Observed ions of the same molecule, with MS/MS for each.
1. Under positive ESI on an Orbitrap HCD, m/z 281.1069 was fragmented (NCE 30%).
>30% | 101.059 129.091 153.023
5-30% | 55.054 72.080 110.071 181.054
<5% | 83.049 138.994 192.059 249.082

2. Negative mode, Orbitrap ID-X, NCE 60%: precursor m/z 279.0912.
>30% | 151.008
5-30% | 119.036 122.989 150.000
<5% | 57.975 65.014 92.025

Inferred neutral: 280.0996 from 281.1069 as [M+H]+, 280.0985 from 279.0912 as [M-H]-
- Identify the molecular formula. C12H16N4O2S
- Major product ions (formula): from the [M-H]- precursor, 151.008 C5H3N4S-, 150.000 C5H2N4S-, 119.036 C5H3N4-
- Write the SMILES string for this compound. CCOC(=O)CCC(C)Sc1nc2ncncc2[nH]1
